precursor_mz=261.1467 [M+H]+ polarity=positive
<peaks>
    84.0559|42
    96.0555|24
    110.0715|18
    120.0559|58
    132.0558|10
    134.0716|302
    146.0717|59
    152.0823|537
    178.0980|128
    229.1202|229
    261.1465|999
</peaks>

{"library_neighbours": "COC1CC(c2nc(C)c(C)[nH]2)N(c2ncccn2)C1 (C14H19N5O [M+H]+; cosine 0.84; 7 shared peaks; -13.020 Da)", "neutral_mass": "260.1386", "formula": "C12H16N6O", "fragments": "229.1202 C11H13N6+; 178.0980 C9H12N3O+; 152.0823 C7H10N3O+; 146.0717 C8H8N3+; 134.0716 C7H8N3+", "groups": "methoxy; pyrrolidine", "name": "2-[(2S,4R)-4-methoxy-2-(3-methyl-1H-1,2,4-triazol-5-yl)pyrrolidin-1-yl]pyrazine", "smiles": "COC1CC(c2nc(C)n[nH]2)N(c2cnccn2)C1", "instrument": "Bruker timsTOF Pro 2", "collision_energy": "20 eV", "ccs": "155.9"}
